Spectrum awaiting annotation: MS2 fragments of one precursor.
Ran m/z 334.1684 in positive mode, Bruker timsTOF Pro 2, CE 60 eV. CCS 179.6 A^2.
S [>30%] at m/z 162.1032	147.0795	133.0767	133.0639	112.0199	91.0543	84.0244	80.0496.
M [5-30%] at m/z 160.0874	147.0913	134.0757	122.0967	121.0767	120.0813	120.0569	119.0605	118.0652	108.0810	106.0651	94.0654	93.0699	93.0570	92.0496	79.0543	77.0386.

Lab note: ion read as [M+H]+, so M = 334.1684 - 1.0073 = 333.1611 Da.
With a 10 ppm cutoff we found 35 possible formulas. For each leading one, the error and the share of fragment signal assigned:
C13H21F2N5O3 -0.4 ppm, 96%
C14H25FN3O3P -1.9 ppm, 96%
C16H20FN5O2 +3.1 ppm, 100%
C13H24FN5O2S -7.1 ppm, 96%
C21H20FN3 -9.0 ppm, 96%
The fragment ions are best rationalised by C16H20FN5O2 (delta +3.1 ppm, RDBE 9).
Formulas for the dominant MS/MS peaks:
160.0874 C9H10N3+, loss of C7H11FN2O2
112.0199 C5H3FNO+, loss of C11H18N4O
108.0810 C7H10N+, loss of C9H11FN4O2
94.0654 C6H8N+, loss of C10H13FN4O2
91.0543 C7H7+, loss of C9H14FN5O2
84.0244 C4H3FN+, loss of C12H18N4O2
80.0496 C5H6N+, loss of C11H15FN4O2
79.0543 C6H7+, loss of C10H14FN5O2
77.0386 C6H5+, loss of C10H16FN5O2
Fragment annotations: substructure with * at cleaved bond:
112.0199 *C(=O)c1cc(F)c[nH]1
108.0810 *C1CN(*)CC1C1CC1
84.0244 *c1cc(F)c[nH]1
Taken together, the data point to COCc1n[nH]c(C2CN(C(=O)c3cc(F)c[nH]3)CC2C2CC2)n1 (C16H20FN5O2).
